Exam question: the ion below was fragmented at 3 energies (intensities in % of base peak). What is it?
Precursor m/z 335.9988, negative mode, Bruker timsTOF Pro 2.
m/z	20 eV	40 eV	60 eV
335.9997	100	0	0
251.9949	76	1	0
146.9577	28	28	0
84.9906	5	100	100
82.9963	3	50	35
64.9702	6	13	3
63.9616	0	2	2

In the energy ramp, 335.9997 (C12H9F3NO3S2-) starts as the base peak and 84.9906 (CF3O-) ends as it.
Precursor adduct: [M-H]-. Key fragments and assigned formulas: 251.9949 C8H5F3NO3S-; 146.9577 C4H3O2S2-; 84.9906 CF3O-; 82.9963 C4H3S-; 64.9702 HO2S-. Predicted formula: C12H10F3NO3S2. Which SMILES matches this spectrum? FC(F)(F)Oc1ccccc1CNS(=O)(=O)c1ccsc1. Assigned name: N-{[2-(trifluoromethoxy)phenyl]methyl}thiophene-3-sulfonamide.
